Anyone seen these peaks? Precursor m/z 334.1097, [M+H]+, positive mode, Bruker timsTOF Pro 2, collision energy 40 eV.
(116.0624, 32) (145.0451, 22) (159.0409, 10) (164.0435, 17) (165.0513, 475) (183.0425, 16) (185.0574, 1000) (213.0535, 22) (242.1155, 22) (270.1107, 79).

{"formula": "C15H18F3NO2S", "smiles": "CS(=O)C(C)CNC(=O)C1(c2cccc(C(F)(F)F)c2)CC1"}
